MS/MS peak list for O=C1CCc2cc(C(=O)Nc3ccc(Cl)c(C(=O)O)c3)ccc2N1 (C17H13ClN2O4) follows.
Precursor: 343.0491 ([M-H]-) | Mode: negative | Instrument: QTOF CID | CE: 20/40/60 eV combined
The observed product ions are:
mz  Rel. Int.  Ion
146.061  0.05  C9H8NO-
213.067  0.20
263.083  1.00  C16H11N2O2-
299.059  0.11  C16H12ClN2O2-
343.050  0.40  C17H12ClN2O4-
CCS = 183.5
